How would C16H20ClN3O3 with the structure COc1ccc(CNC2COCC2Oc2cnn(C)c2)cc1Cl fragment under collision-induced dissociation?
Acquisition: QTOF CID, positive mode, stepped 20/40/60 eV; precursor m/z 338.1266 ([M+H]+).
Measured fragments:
Peak|mass|RelativeIntensity|Ion
1|77.039|16|C6H5+
2|105.034|12|C7H5O+
3|155.027|100|C8H8ClO+
